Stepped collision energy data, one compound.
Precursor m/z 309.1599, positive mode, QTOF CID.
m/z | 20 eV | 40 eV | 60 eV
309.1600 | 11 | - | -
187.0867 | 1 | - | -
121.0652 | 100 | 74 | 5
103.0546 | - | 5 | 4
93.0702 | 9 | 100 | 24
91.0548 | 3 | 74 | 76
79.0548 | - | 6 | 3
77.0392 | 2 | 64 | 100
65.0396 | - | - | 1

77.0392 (C6H5+) becomes the base peak at high energy, while 121.0652 (C8H9O+) holds that role at low energy.
- Fragmented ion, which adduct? [M+H]+
- Formula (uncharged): C19H20N2O2
- Elucidated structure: N#Cc1cccc(C2CN(Cc3ccc(CO)cc3)CCO2)c1
- What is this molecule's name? 3-(4-{[4-(hydroxymethyl)phenyl]methyl}morpholin-2-yl)benzonitrile
